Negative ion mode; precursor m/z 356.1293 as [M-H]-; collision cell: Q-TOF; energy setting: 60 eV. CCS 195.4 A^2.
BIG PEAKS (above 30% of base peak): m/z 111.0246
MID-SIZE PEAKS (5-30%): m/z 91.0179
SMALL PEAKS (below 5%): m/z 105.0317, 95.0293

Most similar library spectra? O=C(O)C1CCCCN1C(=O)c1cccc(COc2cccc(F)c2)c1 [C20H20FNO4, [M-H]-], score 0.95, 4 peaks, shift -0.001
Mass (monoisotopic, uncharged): 357.1376
Formula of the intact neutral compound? C20H20FNO4
Structure, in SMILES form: O=C(O)C1CCN(C(=O)c2cccc(COc3cccc(F)c3)c2)CC1
